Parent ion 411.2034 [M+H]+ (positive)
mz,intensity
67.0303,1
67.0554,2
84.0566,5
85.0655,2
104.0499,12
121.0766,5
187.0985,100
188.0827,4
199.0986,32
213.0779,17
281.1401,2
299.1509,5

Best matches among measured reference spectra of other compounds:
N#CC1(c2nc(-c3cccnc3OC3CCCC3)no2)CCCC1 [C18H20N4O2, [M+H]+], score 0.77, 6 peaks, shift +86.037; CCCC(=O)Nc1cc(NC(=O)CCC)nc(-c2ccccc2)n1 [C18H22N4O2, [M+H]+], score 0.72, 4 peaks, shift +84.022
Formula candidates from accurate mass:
C22H26N4O4 (+1.8 ppm), C16H28F2N4O6 (-3.8 ppm), C14H28ClF5N6 (-5.6 ppm), C12H27ClF4N8O (+7.0 ppm), C12H30N10O2S2 (-8.1 ppm); 104 CHNOPSFCl formulas within 10 ppm
What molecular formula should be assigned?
C22H26N4O4
Which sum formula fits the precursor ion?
C22H27N4O4+
Main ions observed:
299.1509 C16H19N4O2+, 213.0779 C11H9N4O+, 199.0986 C11H11N4+, 188.0827 C10H10N3O+, 187.0985 C10H11N4+
Assign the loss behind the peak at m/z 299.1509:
C6H8O2
Elucidated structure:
c1(-c2ccccc2)nc(NC(=O)C2CCCOC2)cc(NC(=O)C2CCCOC2)n1
MS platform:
Bruker timsTOF Pro 2
Which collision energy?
60 eV
Collision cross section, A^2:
206.6
